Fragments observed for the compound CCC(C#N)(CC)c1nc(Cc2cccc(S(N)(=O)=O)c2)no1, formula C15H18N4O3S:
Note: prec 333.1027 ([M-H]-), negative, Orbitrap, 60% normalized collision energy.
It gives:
41.9981 40
68.0011 8
69.0089 33
79.9806 3
80.0501 15
94.0657 16
96.0814 47
102.0345 4
131.0609 6
135.0434 4
157.0401 6
164.0823 100
181.0072 3
195.0228 2
